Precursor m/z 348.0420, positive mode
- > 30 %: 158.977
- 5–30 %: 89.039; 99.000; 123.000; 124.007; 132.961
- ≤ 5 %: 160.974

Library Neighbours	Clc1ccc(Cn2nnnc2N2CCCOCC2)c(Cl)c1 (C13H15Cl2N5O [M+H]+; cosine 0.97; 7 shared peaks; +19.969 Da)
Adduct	[M+H]+
Formula	C15H11Cl2N5O
Fragments	158.977 C7H5Cl2+, 124.007 C7H5Cl+, 123.000 C7H4Cl+, 89.039 C7H5+
Smiles	c1cc(Cl)cc(Cl)c1Cn1ncc2c(=O)n(CCC#N)cnc21
Instrument	Bruker timsTOF Pro 2
Collision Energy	60 eV
Ccs	179.2
